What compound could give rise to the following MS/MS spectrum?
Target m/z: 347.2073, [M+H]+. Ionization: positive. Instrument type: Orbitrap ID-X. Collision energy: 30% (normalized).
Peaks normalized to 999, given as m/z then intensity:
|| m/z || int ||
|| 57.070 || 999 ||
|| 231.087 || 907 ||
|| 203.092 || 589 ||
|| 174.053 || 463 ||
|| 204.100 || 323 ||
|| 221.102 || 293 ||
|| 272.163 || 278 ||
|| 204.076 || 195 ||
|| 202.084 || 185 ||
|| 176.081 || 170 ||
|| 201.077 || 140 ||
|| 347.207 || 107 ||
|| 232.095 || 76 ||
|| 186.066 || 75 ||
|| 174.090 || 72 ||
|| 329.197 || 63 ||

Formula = C18H26N4O3
Smiles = CCCCC(CC)C(=O)Nc1ccc(N2CCOCC2)c2nonc12
